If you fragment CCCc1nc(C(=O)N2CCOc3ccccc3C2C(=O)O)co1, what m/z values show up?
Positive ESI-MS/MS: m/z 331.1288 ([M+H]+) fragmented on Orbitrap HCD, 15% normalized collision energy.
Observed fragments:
#m/z	intensidad
133.0285	4
148.0757	8
156.0655	4
181.0973	63
285.1235	100
331.1286	14
